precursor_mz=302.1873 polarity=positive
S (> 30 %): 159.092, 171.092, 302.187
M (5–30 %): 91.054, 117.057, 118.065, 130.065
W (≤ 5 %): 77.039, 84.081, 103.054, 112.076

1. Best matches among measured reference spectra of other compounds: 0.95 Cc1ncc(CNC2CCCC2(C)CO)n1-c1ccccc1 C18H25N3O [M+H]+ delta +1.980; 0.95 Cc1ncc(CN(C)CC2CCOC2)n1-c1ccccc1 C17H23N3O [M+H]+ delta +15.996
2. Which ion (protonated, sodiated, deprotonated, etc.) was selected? [M+H]+
3. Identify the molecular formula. C17H23N3O2
4. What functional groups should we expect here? ester; methoxy; secondary amine; benzene ring; imidazole
5. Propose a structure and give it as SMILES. CCC(CNCc1cnc(C)n1-c1ccccc1)C(=O)OC
6. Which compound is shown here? methyl 2-({[(2-methyl-1-phenyl-1H-imidazol-5-yl)methyl]amino}methyl)butanoate
7. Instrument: Bruker timsTOF Pro 2
8. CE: 20/40/60 eV combined
9. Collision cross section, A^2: 172.2
